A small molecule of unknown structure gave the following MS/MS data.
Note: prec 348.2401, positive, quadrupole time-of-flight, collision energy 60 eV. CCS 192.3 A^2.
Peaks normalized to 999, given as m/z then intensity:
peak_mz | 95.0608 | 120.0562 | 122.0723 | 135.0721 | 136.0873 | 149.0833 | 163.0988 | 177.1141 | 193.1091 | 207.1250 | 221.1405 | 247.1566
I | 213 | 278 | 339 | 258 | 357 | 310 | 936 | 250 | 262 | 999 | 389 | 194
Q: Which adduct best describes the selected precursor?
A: [M+H]+
Q: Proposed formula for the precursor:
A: C18H30N5O2+
Q: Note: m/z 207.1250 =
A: C10H15N4O+
Q: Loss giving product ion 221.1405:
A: C7H13NO
Q: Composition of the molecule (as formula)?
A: C18H29N5O2
Q: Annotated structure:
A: CC1CN(C2CCOCC2)CCN1c1ccnc(N2CCOCC2)n1
